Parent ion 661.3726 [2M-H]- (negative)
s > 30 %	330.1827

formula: C18H25N3O3
fragments: 330.1827 C18H24N3O3-
instrument: Bruker timsTOF Pro 2
collision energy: 20 eV
ccs: 264.1
